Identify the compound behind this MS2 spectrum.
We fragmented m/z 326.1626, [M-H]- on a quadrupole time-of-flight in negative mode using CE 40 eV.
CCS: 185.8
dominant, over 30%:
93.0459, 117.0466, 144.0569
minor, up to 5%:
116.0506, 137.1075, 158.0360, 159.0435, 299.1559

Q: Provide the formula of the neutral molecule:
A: C17H21N5O2
Q: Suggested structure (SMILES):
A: CC(=O)N1CCC(NC(=O)c2cnn(-c3ccncc3)c2)CC1C
